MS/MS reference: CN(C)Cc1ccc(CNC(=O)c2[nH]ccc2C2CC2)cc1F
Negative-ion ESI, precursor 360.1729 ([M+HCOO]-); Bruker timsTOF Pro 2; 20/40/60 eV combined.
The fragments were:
104.050 3 C7H6N-
106.067 32
314.169 100 C18H21FN3O-
315.181 5
CCS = 195.1
